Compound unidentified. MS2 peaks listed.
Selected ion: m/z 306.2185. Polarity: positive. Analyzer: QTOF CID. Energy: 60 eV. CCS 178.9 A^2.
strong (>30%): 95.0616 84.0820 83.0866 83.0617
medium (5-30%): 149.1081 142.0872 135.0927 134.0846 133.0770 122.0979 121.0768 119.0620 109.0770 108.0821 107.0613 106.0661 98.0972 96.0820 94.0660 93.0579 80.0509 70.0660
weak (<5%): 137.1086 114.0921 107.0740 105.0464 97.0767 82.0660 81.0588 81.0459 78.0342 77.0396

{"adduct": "[M+H]+", "neutral_mass": "305.2103", "precursor_ion": "C17H28N3O2+", "fragments": "149.1081 C9H13N2+, 133.0770 C8H9N2+, 121.0768 C7H9N2+, 96.0820 C6H10N+, 95.0616 C5H7N2+, 84.0820 C5H10N+, 83.0866 C6H11+, 83.0617 C4H7N2+", "diagnostic_ions": "84.0820 = tetrahydropyridinium (piperidine type)", "formula": "C17H27N3O2", "rdbe": "6", "groups": "amide, piperidine, pyrazole", "smiles": "Cn1nccc1C1CCCCN1C(=O)COC1CCCCC1"}
